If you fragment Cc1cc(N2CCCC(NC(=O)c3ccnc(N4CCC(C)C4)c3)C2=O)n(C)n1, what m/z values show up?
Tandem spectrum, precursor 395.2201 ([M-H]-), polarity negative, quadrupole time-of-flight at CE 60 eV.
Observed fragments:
s (> 30 %): 110.073 161.109
m (5–30 %): 66.034 95.049 121.064 134.071 136.087 150.103
Ion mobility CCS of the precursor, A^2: 209.8
